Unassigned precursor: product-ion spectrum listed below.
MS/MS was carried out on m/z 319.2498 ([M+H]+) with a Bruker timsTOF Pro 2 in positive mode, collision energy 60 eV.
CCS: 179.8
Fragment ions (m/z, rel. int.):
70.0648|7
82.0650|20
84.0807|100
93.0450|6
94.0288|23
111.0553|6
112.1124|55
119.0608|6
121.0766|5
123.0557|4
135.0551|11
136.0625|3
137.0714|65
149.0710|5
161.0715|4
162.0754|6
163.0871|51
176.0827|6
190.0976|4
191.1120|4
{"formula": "C18H30N4O", "groups": "tertiary amine, aniline nitrogen, pyridine, piperazine, pyrrolidine", "smiles": "CCOc1cccc(N2CCN(CCC3CCCN3C)CC2)n1", "name": "1-(6-ethoxypyridin-2-yl)-4-[2-(1-methylpyrrolidin-2-yl)ethyl]piperazine"}
